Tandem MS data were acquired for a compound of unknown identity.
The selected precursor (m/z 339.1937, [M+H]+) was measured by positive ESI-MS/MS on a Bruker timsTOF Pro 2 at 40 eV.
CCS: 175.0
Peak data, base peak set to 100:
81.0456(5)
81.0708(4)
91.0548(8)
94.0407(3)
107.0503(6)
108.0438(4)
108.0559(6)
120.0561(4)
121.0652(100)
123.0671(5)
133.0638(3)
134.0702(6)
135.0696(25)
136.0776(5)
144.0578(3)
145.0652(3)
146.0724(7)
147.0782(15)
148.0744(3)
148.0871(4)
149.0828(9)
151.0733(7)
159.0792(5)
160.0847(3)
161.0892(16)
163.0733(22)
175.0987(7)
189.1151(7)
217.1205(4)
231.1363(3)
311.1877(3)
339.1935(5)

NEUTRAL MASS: 338.1855
PRECURSOR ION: C18H23N6O+
FORMULA: C18H22N6O
RDBE: 11
GROUPS: methoxy, aniline nitrogen, benzene ring, piperidine, pyrimidine
SMILES: COc1ccc(CC2CCCCN2c2ncnc3c2nnn3C)cc1
